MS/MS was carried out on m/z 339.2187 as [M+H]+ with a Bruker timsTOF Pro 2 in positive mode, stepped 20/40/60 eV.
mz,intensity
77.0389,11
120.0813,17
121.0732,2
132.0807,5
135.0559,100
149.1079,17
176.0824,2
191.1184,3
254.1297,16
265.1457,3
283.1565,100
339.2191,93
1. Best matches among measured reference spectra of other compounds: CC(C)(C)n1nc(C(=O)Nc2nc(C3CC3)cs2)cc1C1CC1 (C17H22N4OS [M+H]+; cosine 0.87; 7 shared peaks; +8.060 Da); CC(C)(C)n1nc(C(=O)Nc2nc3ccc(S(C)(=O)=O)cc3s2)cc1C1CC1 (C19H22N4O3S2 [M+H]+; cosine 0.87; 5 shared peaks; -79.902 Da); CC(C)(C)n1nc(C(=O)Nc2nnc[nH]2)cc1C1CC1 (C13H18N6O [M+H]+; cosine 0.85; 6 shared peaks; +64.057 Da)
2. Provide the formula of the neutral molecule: C20H26N4O
3. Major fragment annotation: 283.1565 C16H19N4O+; 135.0559 C7H7N2O+; 120.0813 C8H10N+
4. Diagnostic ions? 77.0389 = phenyl
5. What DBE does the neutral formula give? 10
6. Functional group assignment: amide; secondary amine; benzene ring; pyrazole
7. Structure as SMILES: CC(C)(C)n1nc(C(=O)Nc2ccc3c(c2)CNCC3)cc1C1CC1
